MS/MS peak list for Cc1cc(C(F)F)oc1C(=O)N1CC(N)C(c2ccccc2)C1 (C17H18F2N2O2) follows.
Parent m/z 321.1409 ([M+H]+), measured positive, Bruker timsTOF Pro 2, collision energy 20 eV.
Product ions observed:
tall (>30%) | 159.0258,304.1150
medium (5-30%) | 321.1415,301.1353
short (<5%) | 146.0969,217.0790
